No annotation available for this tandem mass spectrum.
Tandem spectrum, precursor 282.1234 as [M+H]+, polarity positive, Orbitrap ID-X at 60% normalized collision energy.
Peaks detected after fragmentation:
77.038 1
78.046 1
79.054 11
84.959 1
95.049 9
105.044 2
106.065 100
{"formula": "C16H15N3O2", "smiles": "O=C1CN(C(=O)CNc2ccccc2)c2ccccc2N1"}
